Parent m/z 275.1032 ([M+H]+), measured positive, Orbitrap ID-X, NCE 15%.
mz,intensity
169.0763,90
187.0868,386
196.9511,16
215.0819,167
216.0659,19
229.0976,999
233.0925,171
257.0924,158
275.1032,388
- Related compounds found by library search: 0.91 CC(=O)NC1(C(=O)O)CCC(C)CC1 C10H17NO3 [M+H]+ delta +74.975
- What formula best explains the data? C14H14N2O4
- Exercise: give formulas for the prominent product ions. 233.0925 C12H13N2O3+, 229.0976 C13H13N2O2+, 187.0868 C11H11N2O+
- Inferred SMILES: CC(=O)NC(Cc1c[nH]c2ccccc(=O)c12)C(=O)O
